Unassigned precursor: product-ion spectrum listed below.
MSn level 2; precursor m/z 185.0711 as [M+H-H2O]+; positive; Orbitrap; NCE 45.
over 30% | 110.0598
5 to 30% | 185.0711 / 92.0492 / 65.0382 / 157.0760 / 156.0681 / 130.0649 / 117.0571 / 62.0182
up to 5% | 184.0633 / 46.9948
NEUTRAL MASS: 202.0742
PRECURSOR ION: C11H9N2O+
FRAGMENTS: 110.0598 C6H8NO+, 92.0492 C6H6N+, 65.0382 C5H5+
FORMULA: C11H10N2O2
RDBE: 8
GROUPS: carboxylic acid, pyridine
SMILES: O=C(O)c1cccn1Cc1ccccn1
